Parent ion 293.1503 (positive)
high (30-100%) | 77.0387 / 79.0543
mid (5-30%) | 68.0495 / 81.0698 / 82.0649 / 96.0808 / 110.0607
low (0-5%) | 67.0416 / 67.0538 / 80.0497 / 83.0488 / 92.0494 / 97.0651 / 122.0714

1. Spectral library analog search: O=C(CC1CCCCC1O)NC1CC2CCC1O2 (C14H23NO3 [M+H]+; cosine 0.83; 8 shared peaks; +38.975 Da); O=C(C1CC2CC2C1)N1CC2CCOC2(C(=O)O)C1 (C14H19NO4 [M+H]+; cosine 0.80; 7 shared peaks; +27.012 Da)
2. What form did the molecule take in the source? [M+H]+
3. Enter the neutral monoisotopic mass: 292.1423
4. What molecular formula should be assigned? C15H20N2O4
5. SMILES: c1(CCC(=O)NC2CC(C(=O)O)C3CC23)c(C)noc1C
6. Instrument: Bruker timsTOF Pro 2
7. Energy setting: 60 eV
8. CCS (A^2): 168.4
